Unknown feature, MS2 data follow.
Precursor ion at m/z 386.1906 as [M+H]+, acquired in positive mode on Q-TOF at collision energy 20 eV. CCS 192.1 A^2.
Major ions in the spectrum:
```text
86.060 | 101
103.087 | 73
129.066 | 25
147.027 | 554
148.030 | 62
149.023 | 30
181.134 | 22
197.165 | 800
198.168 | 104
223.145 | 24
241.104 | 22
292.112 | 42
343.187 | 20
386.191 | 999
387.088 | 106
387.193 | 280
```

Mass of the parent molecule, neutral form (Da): 385.1824
Annotated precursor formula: C21H28N3O2S+
Which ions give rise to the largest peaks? 292.112 C14H18N3O2S+, 197.165 C11H21N2O+, 147.027 C9H7S+, 86.060 C4H8NO+
Write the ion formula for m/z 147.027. C9H7S+
Lost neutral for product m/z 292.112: C7H10
Elemental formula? C21H27N3O2S
What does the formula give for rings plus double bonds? 10
Key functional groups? amide; urea; benzene ring; piperazine; thiophene
Identify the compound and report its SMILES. O=C(C)N1CCN(C(=O)NCc2csc3ccccc23)CC12CCCCC2
